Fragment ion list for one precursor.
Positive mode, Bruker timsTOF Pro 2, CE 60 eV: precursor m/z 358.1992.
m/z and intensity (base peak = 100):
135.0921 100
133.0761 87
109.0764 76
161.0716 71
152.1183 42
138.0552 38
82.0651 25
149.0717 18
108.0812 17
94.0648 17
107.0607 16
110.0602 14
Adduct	[M+H]+
Precursor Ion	C17H24N7O2+
Fragments	161.0716 C9H9N2O+, 152.1183 C8H14N3+, 135.0921 C8H11N2+, 133.0761 C8H9N2+, 109.0764 C6H9N2+
Formula	C17H23N7O2
Smiles	CCN1C(=O)CC(C(=O)N2CCn3cnnc3C2)C1c1cnn(C)c1C
